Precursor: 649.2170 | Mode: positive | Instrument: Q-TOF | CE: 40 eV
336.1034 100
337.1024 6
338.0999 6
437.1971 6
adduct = [2M+Na]+
formula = C15H20FNO3S
